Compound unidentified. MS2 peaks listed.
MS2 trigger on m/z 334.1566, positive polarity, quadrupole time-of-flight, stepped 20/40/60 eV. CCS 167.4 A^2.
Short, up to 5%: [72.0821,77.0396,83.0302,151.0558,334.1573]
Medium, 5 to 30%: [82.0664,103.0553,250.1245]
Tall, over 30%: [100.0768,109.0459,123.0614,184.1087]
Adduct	[M+H]+
Neutral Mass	333.1489
Precursor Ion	C17H21FN3O3+
Fragments	123.0614 C8H8F+; 109.0459 C7H6F+; 100.0768 C5H10NO+
Diagnostic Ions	109.0459 = fluorobenzyl; 100.0768 = methylene-morpholinium
Formula	C17H20FN3O3
Smiles	Cc1noc(C2C(C)OCCN2C(=O)CCc2ccc(F)cc2)n1
Name	3-(4-fluorophenyl)-1-[(2R,3S)-2-methyl-3-(3-methyl-1,2,4-oxadiazol-5-yl)morpholin-4-yl]propan-1-one
